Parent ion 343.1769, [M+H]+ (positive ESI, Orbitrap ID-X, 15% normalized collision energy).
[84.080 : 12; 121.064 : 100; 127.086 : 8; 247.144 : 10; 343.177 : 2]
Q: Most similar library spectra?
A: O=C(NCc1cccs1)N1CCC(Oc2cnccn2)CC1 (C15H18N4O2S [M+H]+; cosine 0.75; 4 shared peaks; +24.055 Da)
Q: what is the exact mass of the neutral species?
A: 342.1692
Q: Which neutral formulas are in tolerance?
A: C10H24ClFN8O2 (+0.4 ppm), C11H28ClN6O2P (-1.1 ppm), C18H22N4O3 (+1.3 ppm), C15H23FN4O4 (-2.1 ppm), C16H27N2O4P (-3.6 ppm); 22 CHNOPSFCl formulas within 5 ppm
Q: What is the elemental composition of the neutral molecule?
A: C18H22N4O3
Q: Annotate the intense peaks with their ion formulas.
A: 247.144 C14H19N2O2+, 127.086 C6H11N2O+, 121.064 C8H9O+, 84.080 C5H10N+
Q: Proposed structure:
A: c1cc(CNC(=O)N2CCCC(Oc3cnccn3)C2)ccc1OC
